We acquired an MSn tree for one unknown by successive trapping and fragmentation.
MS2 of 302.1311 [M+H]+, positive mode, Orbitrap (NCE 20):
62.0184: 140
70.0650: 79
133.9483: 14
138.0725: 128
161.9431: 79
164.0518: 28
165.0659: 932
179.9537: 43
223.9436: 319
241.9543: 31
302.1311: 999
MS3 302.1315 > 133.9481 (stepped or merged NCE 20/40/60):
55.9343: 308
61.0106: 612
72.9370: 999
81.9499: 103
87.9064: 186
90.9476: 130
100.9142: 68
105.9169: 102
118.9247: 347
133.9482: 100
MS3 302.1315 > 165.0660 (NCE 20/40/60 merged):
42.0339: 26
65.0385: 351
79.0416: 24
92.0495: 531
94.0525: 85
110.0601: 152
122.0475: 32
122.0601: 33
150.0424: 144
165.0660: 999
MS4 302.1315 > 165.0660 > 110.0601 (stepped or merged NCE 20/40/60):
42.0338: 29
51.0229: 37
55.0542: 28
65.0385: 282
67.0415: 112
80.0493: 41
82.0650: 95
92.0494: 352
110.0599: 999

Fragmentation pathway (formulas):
C13H18F2N3O3+ -(C5H9F2NO)-> C8H9N2O2+ -(C2HNO)-> C6H8NO+
FORMULA	C13H17F2N3O3
SMILES	COc1ccc(C)nc1NC(=O)N1CCC(OC(F)F)C1
